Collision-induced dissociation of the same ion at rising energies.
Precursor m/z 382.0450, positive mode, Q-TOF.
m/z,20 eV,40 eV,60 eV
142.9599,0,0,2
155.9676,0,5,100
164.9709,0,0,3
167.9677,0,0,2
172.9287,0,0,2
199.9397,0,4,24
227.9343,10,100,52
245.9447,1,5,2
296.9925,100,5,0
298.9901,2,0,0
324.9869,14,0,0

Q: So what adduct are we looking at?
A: [M+H]+
Q: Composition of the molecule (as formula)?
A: C16H16ClN3O2S2
Q: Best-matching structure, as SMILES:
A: O=C(NC1CC1)C1CCCN1C(=O)c1csc(-c2ccc(Cl)s2)n1
